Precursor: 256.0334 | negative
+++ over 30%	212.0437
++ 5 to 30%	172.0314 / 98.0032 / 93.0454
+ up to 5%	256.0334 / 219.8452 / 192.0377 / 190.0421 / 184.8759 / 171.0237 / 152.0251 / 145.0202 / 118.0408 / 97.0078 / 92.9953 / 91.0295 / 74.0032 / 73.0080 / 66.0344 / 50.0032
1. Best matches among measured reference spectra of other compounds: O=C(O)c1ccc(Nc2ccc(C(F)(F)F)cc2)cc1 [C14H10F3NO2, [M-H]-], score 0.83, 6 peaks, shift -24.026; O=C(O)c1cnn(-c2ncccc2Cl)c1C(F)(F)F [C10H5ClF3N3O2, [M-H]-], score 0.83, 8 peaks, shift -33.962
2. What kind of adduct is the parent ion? [M-H]-
3. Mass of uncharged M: 257.0412
4. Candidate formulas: C15H9ClFN (-0.3 ppm), C8H11N5OS2 (+0.7 ppm), C10H6F3N3O2 (-2.1 ppm); 13 CHNOPSFCl formulas within 5 ppm
5. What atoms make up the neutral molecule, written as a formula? C10H6F3N3O2
6. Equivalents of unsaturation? 8
7. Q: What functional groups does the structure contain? carboxylic acid; pyridine; pyrazole; trifluoromethyl
8. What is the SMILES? c1cccc(-n2ncc(C(=O)O)c2C(F)(F)F)n1
9. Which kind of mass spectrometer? Orbitrap ID-X
10. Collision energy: NCE 15/20/60 merged
